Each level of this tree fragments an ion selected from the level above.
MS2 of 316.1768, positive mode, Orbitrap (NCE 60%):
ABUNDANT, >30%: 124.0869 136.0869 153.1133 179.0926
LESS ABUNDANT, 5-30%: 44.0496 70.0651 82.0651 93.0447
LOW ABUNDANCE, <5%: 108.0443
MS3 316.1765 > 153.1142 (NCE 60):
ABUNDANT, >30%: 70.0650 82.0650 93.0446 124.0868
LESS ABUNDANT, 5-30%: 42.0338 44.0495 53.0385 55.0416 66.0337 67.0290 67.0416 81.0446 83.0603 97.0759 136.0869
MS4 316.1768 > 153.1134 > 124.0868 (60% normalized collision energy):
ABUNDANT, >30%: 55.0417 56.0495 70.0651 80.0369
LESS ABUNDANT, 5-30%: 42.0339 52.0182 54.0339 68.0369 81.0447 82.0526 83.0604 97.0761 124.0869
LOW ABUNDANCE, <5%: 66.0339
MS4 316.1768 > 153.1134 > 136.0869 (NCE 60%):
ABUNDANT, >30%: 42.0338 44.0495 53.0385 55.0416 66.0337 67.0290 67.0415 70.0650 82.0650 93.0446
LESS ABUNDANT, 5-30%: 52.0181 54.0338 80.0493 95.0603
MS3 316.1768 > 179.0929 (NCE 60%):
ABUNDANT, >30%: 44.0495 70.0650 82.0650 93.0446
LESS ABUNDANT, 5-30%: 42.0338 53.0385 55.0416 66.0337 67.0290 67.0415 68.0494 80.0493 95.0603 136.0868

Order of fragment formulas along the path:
C16H22N5O2+ -(C9H9NO2)-> C7H13N4+ -(CH3N)-> C6H10N3+
C16H22N5O2+ -(C9H9NO2)-> C7H13N4+ -(H3N)-> C7H10N3+
C16H22N5O2+ -(C8H11NO)-> C8H11N4O+
Adduct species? [M+H]+. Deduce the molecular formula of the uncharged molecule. C16H21N5O2. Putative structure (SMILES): CCOc1ccc(NC(=O)NCc2nccc(N(C)C)n2)cc1.
